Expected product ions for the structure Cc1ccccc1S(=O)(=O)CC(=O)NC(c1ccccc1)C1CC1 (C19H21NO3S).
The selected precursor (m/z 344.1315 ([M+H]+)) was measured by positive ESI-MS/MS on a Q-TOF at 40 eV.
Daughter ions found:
> 30 %: [91.055; 131.086]
5–30 %: [116.062; 129.070; 148.112]
≤ 5 %: [103.054; 106.066; 115.054]
CCS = 259.1
